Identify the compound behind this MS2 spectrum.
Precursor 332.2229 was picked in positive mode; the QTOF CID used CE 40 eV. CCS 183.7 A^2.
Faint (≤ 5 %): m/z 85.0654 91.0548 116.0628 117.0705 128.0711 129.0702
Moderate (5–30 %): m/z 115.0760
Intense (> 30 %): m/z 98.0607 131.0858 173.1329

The [M+H]+ assignment implies a neutral mass of 332.2229 - 1.0073 = 331.2156 Da.
Within 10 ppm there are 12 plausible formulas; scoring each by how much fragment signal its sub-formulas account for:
C20H29NO3 +2.7 ppm, 100%
C18H26FN5 -4.8 ppm, 76%
C14H30N5O2P +5.8 ppm, 27%
C13H26FN7O2 +7.3 ppm, 27%
No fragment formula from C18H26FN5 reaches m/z 115.0760, yet C20H29NO3 explains it as C6H11O2+.
With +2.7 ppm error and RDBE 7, C20H29NO3 fits the fragments better than the alternatives.
Main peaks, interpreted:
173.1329 C13H17+, loss of C7H13NO3
131.0858 C10H11+, loss of C10H19NO3
117.0705 C9H9+, loss of C11H21NO3
115.0760 C6H11O2+, loss of C14H19NO
98.0607 C5H8NO+, loss of C15H22O2
Structural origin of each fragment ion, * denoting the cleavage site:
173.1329 *C1CCCc2ccc(C(C)C)cc21
117.0705 *c1ccc(C(C)C)cc1*
115.0760 *C1(OC)CCOCC1
Answer: C20H29NO3, COC1(C(=O)NC2CCCc3ccc(C(C)C)cc32)CCOCC1
